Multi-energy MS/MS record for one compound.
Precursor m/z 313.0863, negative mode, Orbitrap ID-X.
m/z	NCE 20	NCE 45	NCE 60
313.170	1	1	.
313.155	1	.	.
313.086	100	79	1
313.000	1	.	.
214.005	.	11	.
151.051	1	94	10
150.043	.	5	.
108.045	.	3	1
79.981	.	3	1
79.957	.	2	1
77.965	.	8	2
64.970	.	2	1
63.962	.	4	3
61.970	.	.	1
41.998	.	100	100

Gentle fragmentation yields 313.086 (C13H17N2O5S-) as the main ion, while stronger fragmentation makes 41.998 (CNO-) the main ion.
Adduct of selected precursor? [M-H]-. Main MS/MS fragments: 214.005 C7H6N2O4S-, 151.051 C7H7N2O2-, 41.998 CNO-. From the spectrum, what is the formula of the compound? C13H18N2O5S. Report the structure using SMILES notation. Cn1cc(C(=O)NS(=O)(=O)CC2CCCCO2)ccc1=O.
